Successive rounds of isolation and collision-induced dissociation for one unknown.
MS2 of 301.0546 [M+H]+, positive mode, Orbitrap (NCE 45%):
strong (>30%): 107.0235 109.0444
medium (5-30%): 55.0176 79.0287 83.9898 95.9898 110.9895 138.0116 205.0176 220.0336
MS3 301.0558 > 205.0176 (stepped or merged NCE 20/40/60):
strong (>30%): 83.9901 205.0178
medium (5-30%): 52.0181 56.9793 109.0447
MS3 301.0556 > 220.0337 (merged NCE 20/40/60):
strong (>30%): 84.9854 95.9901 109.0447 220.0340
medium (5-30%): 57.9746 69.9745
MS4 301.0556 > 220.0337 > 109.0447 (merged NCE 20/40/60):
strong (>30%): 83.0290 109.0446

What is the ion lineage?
C14H10FN4OS+ -(C6H5F)-> C8H5N4OS+
Question: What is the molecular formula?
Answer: C14H9FN4OS
Question: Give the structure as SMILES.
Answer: Fc1ccc(Cc2nnc3sc(-c4ccco4)nn23)cc1
